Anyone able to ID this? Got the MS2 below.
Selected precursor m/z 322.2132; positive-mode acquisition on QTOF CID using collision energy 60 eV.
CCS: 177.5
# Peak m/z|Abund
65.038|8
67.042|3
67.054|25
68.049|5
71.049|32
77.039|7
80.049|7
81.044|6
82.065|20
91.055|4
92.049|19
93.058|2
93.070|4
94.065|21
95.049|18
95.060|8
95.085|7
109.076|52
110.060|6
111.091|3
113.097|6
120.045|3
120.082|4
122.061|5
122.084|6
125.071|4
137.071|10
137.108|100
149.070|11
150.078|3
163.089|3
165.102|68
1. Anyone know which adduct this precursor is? [M+H]+
2. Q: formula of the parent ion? C17H28N3O3+
3. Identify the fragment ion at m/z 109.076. C6H9N2+
4. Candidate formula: C17H27N3O3
5. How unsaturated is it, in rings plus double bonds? 6
6. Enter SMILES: CCc1n[nH]c(=O)c(CNC(=O)C2CCCOC2CC)c1CC
